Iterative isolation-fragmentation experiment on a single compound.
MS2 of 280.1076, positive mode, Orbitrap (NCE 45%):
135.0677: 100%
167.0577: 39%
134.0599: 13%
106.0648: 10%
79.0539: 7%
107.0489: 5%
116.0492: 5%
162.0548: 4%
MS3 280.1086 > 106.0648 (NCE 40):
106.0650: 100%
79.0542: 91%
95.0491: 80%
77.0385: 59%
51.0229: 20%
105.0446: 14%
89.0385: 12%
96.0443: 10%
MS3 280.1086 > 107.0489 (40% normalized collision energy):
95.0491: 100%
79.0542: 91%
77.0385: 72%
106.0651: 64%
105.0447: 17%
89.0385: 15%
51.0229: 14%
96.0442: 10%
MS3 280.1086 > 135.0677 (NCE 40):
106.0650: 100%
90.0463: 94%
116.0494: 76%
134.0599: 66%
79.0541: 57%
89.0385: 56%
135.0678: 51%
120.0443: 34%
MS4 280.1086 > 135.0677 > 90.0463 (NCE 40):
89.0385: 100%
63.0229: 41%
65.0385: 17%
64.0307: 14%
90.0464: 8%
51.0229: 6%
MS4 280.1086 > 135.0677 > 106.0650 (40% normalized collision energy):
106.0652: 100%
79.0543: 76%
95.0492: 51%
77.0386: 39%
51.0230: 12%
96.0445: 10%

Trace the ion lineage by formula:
C16H14N3O2+ -(C9H6N2O2)-> C7H8N+
C16H14N3O2+ -(C8H5N2O)-> C8H9NO+ -(CH3NO)-> C7H6+
C16H14N3O2+ -(C8H5N2O)-> C8H9NO+ -(CHO)-> C7H8N+
Q: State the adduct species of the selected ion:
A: [M+H]+
Q: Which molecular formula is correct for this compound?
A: C16H13N3O2
Q: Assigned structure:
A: O=c1cc(-c2nc(-c3ccccc3)no2)cc(C2CC2)[nH]1
